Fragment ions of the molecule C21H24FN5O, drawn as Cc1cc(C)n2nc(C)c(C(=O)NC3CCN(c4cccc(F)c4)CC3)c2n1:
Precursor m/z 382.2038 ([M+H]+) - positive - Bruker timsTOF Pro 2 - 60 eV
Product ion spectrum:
93.0449 = 3
107.0607 = 9
133.0765 = 20
134.0747 = 5
160.0876 = 15
188.0823 = 100
